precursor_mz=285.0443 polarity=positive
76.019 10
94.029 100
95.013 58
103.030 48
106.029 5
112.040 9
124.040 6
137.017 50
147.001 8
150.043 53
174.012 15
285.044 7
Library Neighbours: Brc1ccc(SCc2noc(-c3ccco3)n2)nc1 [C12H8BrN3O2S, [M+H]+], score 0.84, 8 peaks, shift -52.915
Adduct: [M+H]+
Formula: C13H8N4O2S
Smiles: c1(CSc2ccc(C#N)cn2)noc(-c2ccco2)n1
Instrument: Bruker timsTOF Pro 2
Collision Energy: 20/40/60 eV combined
